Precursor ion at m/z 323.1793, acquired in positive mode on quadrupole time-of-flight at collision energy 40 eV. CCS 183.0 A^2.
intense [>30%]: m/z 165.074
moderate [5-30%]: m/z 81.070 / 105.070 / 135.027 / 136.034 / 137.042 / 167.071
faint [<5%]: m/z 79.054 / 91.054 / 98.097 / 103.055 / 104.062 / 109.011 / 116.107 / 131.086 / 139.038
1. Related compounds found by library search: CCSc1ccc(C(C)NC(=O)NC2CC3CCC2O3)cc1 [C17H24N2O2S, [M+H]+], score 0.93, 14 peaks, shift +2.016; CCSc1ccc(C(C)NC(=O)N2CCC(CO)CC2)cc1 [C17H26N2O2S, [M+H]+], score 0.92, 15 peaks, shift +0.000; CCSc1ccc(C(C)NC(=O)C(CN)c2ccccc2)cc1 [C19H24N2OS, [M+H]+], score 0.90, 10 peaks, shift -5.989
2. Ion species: [M+H]+
3. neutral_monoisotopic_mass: 322.1715
4. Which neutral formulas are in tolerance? C25H22 (-0.4 ppm), C17H26N2O2S (+1.6 ppm), C15H31O3PS (-3.5 ppm), C10H23FN8OS (+6.4 ppm), C19H24F2O2 (-7.5 ppm); 29 CHNOPSFCl formulas within 10 ppm
5. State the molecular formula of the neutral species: C17H26N2O2S
6. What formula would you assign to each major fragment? 165.074 C10H13S+; 137.042 C8H9S+; 136.034 C8H8S+; 135.027 C8H7S+; 81.070 C6H9+
7. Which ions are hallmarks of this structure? 91.054 = benzyl/tropylium
8. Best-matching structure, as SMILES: CCSc1ccc(C(C)NC(=O)NCC2CCC(O)C2)cc1
